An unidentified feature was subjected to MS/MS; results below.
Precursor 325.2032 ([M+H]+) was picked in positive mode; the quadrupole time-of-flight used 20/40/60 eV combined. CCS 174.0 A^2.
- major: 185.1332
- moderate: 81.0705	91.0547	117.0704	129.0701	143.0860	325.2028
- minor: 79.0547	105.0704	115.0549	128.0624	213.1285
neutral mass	324.1950
precursor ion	C19H25N4O+
fragments	185.1332 C14H17+; 129.0701 C10H9+; 117.0704 C9H9+; 91.0547 C7H7+; 81.0705 C6H9+
diagnostic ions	91.0547 = benzyl/tropylium
formula	C19H24N4O
smiles	CC(NC(=O)C1(Cc2ccccc2)CC2CCC1C2)c1nc[nH]n1
